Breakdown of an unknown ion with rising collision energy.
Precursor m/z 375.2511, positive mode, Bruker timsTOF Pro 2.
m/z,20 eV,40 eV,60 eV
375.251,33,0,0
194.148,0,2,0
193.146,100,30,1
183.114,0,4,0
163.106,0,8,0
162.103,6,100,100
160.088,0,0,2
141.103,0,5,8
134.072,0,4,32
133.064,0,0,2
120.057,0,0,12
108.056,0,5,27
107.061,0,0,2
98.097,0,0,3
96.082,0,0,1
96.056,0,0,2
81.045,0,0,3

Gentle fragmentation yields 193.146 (C10H17N4+) as the main ion, while stronger fragmentation makes 162.103 (C9H12N3+) the main ion.
Question: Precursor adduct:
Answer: [M+H]+
Question: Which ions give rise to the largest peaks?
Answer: 193.146 C10H17N4+, 162.103 C9H12N3+, 134.072 C7H8N3+, 120.057 C6H6N3+, 108.056 C5H6N3+
Question: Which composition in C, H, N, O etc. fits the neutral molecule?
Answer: C19H30N6O2
Question: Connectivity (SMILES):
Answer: C1(N(C)C(=O)NCC2CCCN(C(C)=O)C2)CCCN(c2cccnn2)C1
